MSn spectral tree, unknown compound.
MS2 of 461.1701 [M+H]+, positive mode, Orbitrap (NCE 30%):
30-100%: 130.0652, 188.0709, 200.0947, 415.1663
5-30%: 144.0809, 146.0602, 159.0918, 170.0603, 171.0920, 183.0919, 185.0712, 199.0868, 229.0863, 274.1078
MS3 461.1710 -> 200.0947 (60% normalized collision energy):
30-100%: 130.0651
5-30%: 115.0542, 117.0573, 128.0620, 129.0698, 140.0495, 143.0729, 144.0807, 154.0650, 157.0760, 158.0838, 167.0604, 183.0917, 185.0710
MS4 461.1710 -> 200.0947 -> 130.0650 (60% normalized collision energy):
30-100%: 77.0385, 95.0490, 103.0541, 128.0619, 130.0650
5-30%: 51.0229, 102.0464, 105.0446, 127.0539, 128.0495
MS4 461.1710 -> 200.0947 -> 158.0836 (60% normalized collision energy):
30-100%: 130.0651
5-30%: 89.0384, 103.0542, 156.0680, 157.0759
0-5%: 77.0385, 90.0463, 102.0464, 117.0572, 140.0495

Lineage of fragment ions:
C26H25N2O6+ -(C14H13O5)-> C12H12N2O+ -(C3H4NO)-> C9H8N+
C26H25N2O6+ -(C14H13O5)-> C12H12N2O+ -(C2H2O)-> C10H10N2+
Which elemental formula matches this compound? C26H24N2O6
Which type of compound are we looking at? Organic acids and derivatives > Carboxylic acids and derivatives
Translate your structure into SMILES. O=C(O)C(Cc1c[nH]c2ccccc12)NC(=O)COc1ccc2c3c(c(=O)oc2c1C)CCC3
So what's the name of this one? EiM07-17170
